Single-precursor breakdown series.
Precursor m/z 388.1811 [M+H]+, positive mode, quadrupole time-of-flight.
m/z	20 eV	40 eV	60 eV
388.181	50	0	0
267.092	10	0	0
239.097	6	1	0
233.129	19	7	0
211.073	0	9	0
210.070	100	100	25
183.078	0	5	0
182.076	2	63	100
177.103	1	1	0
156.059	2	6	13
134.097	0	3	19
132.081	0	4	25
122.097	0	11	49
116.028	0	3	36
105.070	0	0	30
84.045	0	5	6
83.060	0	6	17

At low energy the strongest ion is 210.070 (C9H12N3OS+), but at high energy 182.076 (C8H12N3S+) outgrows it.
For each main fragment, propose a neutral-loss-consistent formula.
233.129 C13H17N2O2+, 210.070 C9H12N3OS+, 182.076 C8H12N3S+, 156.059 C6H10N3S+, 134.097 C9H12N+, 132.081 C9H10N+, 122.097 C8H12N+, 116.028 C3H6N3S+
Which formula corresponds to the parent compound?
C19H25N5O2S
SMILES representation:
C=CCn1c(C)nnc1SC(C)C(=O)NCC(=O)Nc1c(C)cccc1C
